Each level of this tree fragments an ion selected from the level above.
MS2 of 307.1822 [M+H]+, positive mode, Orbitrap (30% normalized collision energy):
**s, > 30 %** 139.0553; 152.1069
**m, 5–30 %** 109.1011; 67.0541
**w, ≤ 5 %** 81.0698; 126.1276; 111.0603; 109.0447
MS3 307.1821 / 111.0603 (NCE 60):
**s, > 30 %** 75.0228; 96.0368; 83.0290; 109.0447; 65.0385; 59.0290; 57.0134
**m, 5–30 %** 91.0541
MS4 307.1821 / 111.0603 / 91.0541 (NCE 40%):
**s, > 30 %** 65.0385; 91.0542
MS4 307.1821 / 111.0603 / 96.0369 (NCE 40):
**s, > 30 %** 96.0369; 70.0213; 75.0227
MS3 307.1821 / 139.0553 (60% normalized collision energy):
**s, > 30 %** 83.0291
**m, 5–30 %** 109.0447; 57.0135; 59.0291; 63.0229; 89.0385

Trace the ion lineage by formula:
C17H24FN2O2+, minus C10H16N2O2 gives C7H8F+, minus FH gives C7H7+
C17H24FN2O2+, minus C10H16N2O2 gives C7H8F+, minus CH3 gives C6H5F+
C17H24FN2O2+, minus C9H16N2O gives C8H8FO+
FORMULA: C17H23FN2O2
SMILES: COc1ccc(F)cc1CNC(=O)N1CCC2(CCC2)CC1
